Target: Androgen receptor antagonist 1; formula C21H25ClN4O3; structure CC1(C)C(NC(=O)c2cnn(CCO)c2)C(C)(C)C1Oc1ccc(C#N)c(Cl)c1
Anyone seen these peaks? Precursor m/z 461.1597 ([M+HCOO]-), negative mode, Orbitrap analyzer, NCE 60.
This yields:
151.991:100[C7H3ClNO-] 116.014:10[C7H2NO-] 44.998:10
